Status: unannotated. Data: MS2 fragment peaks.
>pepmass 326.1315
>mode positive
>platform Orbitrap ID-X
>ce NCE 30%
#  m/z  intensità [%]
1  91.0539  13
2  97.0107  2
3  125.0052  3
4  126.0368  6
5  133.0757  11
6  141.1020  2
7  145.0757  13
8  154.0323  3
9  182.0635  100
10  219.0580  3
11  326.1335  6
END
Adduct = [M+H]+
Formula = C18H19N3OS
Smiles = CC(C)(C)C(=O)N(Cc1ccccn1)c1nc2ccccc2s1
